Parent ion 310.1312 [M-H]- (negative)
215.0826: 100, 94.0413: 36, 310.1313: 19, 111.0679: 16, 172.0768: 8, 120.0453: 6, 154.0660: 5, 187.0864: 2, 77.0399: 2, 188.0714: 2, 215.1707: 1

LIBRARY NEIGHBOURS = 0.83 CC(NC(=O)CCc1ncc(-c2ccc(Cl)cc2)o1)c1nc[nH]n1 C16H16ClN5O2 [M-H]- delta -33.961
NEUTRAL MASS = 311.1382
FORMULA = C16H17N5O2
FRAGMENTS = 215.0826 C12H11N2O2-, 111.0679 C4H7N4-, 94.0413 C4H4N3-
RDBE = 11
SMILES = CC(NC(=O)CCc1ncc(-c2ccccc2)o1)c1nc[nH]n1
INSTRUMENT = Bruker timsTOF Pro 2
COLLISION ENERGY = stepped 20/40/60 eV
CCS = 173.8
